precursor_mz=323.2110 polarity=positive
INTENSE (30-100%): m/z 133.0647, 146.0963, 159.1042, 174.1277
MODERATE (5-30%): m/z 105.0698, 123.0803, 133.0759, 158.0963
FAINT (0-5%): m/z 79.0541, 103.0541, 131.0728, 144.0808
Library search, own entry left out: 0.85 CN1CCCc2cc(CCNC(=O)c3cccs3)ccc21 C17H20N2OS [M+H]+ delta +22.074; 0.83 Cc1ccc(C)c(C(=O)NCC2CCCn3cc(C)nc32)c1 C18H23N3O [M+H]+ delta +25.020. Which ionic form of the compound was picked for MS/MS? [M+H]+. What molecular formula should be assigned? C21H26N2O. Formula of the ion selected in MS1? C21H27N2O+. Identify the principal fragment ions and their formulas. 174.1277 C12H16N+, 146.0963 C10H12N+, 133.0647 C9H9O+. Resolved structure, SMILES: c1(C(=O)NCCc2ccc3c(c2)CCCN3C)ccc(C)c(C)c1. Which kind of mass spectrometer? Orbitrap ID-X. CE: 60% (normalized).
